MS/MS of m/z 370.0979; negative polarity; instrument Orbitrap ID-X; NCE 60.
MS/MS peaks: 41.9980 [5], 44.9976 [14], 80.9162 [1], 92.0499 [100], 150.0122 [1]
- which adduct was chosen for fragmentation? [M+HCOO]-
- How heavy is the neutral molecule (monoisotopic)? 325.0997
- So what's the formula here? C16H15N5OS
- Write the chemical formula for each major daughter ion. 92.0499 C6H6N-; 41.9980 CNO-
- Functional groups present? amide, pyridine, thiophene, pyrimidine
- Assigned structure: O=C(Cc1cccnc1)NC1CN(c2ncnc3ccsc23)C1
